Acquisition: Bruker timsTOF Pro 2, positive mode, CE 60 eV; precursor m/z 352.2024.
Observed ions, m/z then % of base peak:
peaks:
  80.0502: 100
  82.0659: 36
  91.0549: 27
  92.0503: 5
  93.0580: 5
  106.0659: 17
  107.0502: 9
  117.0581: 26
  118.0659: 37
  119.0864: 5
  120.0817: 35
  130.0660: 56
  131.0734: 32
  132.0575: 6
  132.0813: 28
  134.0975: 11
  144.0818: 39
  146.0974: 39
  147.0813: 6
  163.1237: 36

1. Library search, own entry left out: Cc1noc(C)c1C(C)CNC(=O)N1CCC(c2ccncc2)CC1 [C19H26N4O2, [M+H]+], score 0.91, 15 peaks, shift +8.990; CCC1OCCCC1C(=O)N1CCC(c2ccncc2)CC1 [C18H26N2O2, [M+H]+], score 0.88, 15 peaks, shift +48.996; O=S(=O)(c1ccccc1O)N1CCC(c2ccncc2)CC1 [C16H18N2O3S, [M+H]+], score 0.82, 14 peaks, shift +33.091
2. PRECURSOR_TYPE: [M+H]+
3. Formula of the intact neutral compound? C21H25N3O2
4. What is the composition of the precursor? C21H26N3O2+
5. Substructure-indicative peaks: 91.0549 = benzyl/tropylium
6. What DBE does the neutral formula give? 11
7. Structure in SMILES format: O=C(NCC1CCOc2ccccc21)N1CCC(c2ccncc2)CC1
